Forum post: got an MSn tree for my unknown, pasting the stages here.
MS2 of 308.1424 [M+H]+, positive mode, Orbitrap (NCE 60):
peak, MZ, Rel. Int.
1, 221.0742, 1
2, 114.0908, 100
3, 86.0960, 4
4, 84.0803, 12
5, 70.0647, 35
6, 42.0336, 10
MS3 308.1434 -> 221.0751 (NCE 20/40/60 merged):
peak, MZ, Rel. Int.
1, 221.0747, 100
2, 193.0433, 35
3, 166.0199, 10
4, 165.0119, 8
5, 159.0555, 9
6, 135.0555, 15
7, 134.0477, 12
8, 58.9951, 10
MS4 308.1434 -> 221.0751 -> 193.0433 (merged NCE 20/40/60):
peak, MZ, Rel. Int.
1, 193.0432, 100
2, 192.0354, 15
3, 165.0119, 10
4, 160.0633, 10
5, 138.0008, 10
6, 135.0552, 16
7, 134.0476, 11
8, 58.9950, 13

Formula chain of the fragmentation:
C15H22N3O2S+ -(C4H9NO)-> C11H13N2OS+ -(C2H4)-> C9H9N2OS+
{"formula": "C15H21N3O2S", "class": "Organoheterocyclic compounds > Benzimidazoles", "smiles": "CCOc1ccc2nc(SCCN3CCOCC3)[nH]c2c1", "name": "Fabomotizole"}
